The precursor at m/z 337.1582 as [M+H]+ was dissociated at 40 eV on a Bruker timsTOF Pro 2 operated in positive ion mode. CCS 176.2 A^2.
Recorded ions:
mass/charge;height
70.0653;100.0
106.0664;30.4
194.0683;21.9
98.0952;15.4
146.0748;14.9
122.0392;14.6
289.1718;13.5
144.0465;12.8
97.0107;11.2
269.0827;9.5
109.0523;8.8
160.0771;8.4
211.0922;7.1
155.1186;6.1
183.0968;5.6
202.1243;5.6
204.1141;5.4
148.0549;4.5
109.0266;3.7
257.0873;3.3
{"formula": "C17H24N2O3S", "fragments": "211.0922 C10H15N2OS+; 194.0683 C9H10N2O3+; 155.1186 C8H15N2O+; 109.0523 C6H7NO+; 106.0664 C7H8N+; 98.0952 C6H12N+; 97.0107 C5H5S+; 70.0653 C4H8N+", "diagnostic_ions": "70.0653 = pyrrolinium (proline/pyrrolidine immonium)", "groups": "amide; alcohol; pyrrolidine; thiophene", "smiles": "O=C(NC1CCCCC1O)C1CCCN1C(=O)Cc1cccs1"}
